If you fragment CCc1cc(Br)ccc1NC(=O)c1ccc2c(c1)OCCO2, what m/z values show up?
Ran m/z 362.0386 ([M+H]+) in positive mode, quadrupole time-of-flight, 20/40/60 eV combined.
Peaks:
dominant (> 30 %):
163.040; 362.039
intermediate (5–30 %):
107.013; 119.074; 135.045; 137.060
minor (≤ 5 %):
77.039; 79.054; 118.066; 207.977
Collision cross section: 178.1
